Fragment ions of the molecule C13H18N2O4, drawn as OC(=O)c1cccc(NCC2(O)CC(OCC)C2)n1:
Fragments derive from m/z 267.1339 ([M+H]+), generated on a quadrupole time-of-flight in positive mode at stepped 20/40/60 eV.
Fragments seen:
strong (>30%): 142.054 [C9H6N2+] 157.077 [C10H9N2+] 185.072 [C11H9N2O+] 203.083 [C11H11N2O2+]
medium (5-30%): 83.050 [C5H7O+] 103.055 104.051 117.058 130.066 155.061 [C10H7N2+] 156.069 [C10H8N2+] 175.087 [C10H11N2O+] 249.124 [C13H17N2O3+] 267.134 [C13H19N2O4+]
Collision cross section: 160.8
